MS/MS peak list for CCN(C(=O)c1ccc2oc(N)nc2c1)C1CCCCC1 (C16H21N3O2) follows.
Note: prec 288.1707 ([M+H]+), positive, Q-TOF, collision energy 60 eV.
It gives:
MZ:178.0619, i:43, assignment:C8H8N3O2+
MZ:161.0353, i:152, assignment:C8H5N2O2+
MZ:160.0514, i:281, assignment:C8H6N3O+
MZ:135.0562, i:999, assignment:C7H7N2O+
MZ:133.0404, i:772, assignment:C7H5N2O+
MZ:107.0618, i:41, assignment:C6H7N2+
MZ:106.0297, i:118
MZ:105.0458, i:434, assignment:C6H5N2+
MZ:93.0347, i:354, assignment:C6H5O+
MZ:92.0506, i:95, assignment:C6H6N+
MZ:80.0508, i:113, assignment:C5H6N+
MZ:78.0350, i:301, assignment:C5H4N+
